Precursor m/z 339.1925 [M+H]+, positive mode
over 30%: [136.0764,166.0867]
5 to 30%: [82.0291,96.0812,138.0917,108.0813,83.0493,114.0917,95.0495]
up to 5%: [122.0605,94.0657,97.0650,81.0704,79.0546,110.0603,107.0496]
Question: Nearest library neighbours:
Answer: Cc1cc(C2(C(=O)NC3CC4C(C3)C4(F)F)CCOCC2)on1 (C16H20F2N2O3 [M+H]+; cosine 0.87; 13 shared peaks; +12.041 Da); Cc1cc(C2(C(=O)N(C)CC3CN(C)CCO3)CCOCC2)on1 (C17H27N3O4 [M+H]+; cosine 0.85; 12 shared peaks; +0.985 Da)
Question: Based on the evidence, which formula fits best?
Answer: C17H26N2O5
Question: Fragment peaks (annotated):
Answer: 166.0867 C9H12NO2+; 136.0764 C8H10NO+; 82.0291 C4H4NO+
Question: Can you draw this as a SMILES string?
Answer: C1CC(C(=O)N2CCCC(CO)(OC)C2)(c2cc(C)no2)CCO1
Question: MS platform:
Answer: Bruker timsTOF Pro 2
Question: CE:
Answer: 40 eV
Question: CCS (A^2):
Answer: 174.5
